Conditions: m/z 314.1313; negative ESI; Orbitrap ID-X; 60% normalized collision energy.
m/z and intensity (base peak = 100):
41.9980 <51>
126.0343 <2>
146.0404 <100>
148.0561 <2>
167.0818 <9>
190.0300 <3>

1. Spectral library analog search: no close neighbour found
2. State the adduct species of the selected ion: [M-H]-
3. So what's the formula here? C17H18FN3O2
4. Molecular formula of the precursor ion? C17H17FN3O2-
5. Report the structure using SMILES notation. NC(=O)C1(NC(=O)c2cnc3ccc(F)cc3c2)CCCCC1
